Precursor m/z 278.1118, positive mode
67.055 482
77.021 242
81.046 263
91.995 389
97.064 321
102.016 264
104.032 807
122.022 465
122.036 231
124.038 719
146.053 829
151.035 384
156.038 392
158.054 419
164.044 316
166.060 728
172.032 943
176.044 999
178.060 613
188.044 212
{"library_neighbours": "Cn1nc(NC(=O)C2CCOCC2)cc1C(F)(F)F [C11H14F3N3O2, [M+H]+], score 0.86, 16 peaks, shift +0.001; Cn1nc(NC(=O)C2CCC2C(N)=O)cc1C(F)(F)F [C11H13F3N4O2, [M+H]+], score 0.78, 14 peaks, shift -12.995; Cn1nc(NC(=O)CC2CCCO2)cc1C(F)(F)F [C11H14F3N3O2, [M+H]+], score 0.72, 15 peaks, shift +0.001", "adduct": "[M+H]+", "formula": "C11H14F3N3O2", "smiles": "Cn1nc(NC(=O)C2CCCOC2)cc1C(F)(F)F", "instrument": "Bruker timsTOF Pro 2", "collision_energy": "60 eV", "ccs": "156.9"}
